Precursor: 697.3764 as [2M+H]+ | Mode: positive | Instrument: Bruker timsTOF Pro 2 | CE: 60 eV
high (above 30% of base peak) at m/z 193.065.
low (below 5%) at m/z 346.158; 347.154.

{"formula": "C22H24N2O2", "groups": "amide, benzene ring, piperidine", "smiles": "CC(=O)NCC1CCN(C(=O)c2ccc3c(c2)Cc2ccccc2-3)CC1", "name": "N-{[1-(9H-fluorene-2-carbonyl)piperidin-4-yl]methyl}acetamide"}
